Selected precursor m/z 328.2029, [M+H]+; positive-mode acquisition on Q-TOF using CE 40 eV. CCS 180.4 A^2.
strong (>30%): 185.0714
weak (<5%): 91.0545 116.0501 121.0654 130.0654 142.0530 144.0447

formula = C19H25N3O2
precursor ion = C19H26N3O2+
smiles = C1N(C(=O)c2cn(C)nc2-c2ccccc2)CCC(O)CC1(C)C
